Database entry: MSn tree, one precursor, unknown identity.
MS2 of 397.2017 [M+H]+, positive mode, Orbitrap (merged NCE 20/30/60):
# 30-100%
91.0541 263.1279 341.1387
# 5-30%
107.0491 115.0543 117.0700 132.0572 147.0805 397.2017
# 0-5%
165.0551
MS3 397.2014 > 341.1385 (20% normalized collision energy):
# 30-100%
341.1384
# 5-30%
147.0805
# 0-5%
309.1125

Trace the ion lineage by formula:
C24H29O5+ -(C4H8)-> C20H21O5+
FORMULA	C24H28O5
CLASS	Phenylpropanoids and polyketides > Linear 1,3-diarylpropanoids > Chalcones and dihydrochalcones
SMILES	COc1ccc(C=CC(=O)c2c(OC)cc(OC)c(CC=C(C)C)c2OC)cc1
